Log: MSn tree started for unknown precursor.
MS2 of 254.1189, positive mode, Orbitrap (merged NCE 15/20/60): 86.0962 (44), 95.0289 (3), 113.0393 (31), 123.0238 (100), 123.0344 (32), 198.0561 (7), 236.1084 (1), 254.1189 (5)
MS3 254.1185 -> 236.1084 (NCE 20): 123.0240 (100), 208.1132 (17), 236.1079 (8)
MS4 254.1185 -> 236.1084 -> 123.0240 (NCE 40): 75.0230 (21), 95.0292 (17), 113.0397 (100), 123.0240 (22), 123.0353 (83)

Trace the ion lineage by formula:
C13H17FNO3+ -(H2O)-> C13H15FNO2+ -(C6H11NO)-> C7H4FO+
1. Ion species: [M+H]+
2. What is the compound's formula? C13H16FNO3
3. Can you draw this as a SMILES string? CCC(C)N(CC(=O)O)C(=O)c1ccc(F)cc1
